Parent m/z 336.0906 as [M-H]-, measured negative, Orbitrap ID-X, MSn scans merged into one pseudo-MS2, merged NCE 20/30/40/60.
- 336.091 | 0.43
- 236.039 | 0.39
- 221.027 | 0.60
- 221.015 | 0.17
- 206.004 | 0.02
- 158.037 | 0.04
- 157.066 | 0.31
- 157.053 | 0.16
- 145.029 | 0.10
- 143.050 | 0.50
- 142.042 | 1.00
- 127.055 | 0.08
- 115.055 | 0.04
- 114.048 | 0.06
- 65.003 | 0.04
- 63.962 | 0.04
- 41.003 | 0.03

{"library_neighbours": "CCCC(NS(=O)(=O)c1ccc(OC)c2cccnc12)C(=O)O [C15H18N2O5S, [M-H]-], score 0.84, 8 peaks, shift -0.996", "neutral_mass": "337.0984", "formula": "C16H19NO5S", "fragments": "221.027 C11H9O3S-, 143.050 C10H7O-, 142.042 C10H6O-", "rdbe": "8", "groups": "carboxylic acid, methoxy, sulfonamide, benzene ring", "smiles": "COc1ccc(S(=O)(=O)NC(C(=O)O)C(C)C)c2ccccc12"}
